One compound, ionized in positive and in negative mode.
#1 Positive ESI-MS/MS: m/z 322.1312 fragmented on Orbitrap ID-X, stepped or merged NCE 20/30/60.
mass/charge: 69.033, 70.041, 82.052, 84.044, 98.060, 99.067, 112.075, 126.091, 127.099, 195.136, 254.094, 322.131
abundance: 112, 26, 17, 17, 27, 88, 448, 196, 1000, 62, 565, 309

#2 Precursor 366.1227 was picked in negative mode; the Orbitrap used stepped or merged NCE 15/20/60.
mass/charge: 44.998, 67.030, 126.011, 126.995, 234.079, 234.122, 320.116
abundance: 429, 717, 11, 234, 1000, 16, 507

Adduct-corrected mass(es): 321.1239 from 322.1312 as [M+H]+; 321.1245 from 366.1227 as [M+HCOO]-.
1. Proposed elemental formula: C16H20ClN3O2
2. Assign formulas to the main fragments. from the [M+H]+ precursor, 254.094 C13H17ClNO2+, 127.099 C7H13NO+, 126.091 C7H12NO+, 112.075 C6H10NO+, 69.033 C4H5O+
3. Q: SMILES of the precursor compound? CC(C)(Oc1ccc(Cl)cc1)C(=O)NCCCn1ccnc1
